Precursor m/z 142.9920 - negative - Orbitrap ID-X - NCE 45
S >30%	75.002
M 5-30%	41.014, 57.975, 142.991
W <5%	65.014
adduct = [M-H]-
formula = C4H4N2O2S
name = 2-THIOBARBITURIC ACID
smiles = O=C1CC(=O)NC(S)=N1
